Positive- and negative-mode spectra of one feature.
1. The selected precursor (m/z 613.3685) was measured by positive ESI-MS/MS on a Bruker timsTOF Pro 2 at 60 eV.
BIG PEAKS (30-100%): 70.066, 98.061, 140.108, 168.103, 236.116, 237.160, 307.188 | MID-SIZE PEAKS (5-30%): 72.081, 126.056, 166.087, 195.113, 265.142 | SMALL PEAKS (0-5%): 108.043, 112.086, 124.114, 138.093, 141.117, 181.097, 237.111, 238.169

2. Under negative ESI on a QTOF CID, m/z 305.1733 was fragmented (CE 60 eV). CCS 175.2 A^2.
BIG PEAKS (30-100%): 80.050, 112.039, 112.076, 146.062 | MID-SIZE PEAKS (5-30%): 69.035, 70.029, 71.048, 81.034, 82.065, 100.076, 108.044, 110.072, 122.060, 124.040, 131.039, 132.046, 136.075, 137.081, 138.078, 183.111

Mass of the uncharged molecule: 306.1806 from 613.3685 as [2M+H]+, 306.1806 from 305.1733 as [M-H]-.
Formula: C14H22N6O2
Fragments: from the [M-H]- precursor, 146.062 C9H8NO-, 138.078 C5H8N5-, 112.076 C6H10NO-, 112.039 C5H6NO2-, 80.050 C5H6N-
Smiles: CC(C)N1CC(C(=O)N2CCCC2c2nnn[nH]2)CCC1=O
